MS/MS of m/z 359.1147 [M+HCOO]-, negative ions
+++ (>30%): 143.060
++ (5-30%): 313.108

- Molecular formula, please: C19H14N4O
- Composition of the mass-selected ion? C20H15N4O3-
- Structural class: Quinolines and derivatives
- Compound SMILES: c12ccc(NC(=O)Nc3ccc4ncccc4c3)cc1cccn2
- Structure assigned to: 1,3-Di-6-quinolylurea
- MS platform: Orbitrap ID-X
- Which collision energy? NCE 15/20/60 merged
